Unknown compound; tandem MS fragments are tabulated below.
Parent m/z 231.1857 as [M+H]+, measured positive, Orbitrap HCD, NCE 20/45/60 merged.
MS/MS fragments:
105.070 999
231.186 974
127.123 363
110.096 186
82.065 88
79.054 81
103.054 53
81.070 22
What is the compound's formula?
C15H22N2
Any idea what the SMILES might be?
CC(NC1CN2CCC1CC2)c1ccccc1
